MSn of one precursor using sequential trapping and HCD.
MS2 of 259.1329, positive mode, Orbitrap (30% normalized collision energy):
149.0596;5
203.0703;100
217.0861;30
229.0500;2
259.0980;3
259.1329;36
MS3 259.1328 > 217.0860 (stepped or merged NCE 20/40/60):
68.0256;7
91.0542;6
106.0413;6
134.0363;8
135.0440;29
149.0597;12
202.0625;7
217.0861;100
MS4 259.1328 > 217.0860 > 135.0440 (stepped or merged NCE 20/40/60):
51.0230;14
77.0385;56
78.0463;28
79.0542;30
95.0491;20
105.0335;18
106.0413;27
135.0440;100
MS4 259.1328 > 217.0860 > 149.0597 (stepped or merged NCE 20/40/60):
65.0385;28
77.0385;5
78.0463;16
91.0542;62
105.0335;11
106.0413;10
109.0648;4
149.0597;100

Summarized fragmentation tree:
C16H19O3+ -(C3H6)-> C13H13O3+ -(C4H4O)-> C9H9O2+
{"adduct": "[M+H]+", "formula": "C16H18O3", "smiles": "C=CC(C)(C)c1c(OC)oc2cccc(C)c2c1=O"}
